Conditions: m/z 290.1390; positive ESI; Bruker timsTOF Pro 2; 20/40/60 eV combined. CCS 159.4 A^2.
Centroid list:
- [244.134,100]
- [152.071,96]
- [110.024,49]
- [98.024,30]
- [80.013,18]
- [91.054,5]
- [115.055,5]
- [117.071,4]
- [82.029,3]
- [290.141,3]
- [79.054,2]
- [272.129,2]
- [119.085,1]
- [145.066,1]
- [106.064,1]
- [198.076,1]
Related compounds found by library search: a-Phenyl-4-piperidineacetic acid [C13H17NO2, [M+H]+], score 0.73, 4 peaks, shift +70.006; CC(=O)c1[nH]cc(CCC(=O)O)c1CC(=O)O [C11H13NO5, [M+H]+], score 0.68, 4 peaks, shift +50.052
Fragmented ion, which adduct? [M+H]+
Formula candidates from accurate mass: C16H19NO4 (+1.1 ppm), C9H19N7O2S (-1.3 ppm), C14H21F2NOS (+1.8 ppm), C10H20N5O3P (+4.7 ppm), C9H16FN7O3 (+6.4 ppm); 22 CHNOPSFCl formulas within 10 ppm
What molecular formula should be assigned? C16H19NO4
Determine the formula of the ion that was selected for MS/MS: C16H20NO4+
Determine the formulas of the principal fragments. 244.134 C15H18NO2+, 152.071 C8H10NO2+, 117.071 C9H9+, 115.055 C9H7+, 110.024 C5H4NO2+, 98.024 C4H4NO2+, 91.054 C7H7+, 80.013 C4H2NO+
Hydrogen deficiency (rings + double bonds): 8
What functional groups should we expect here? carboxylic acid, imide
Predicted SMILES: CC(C)C(C(=O)O)N1C(=O)C2C3C=CC(C4CC34)C2C1=O
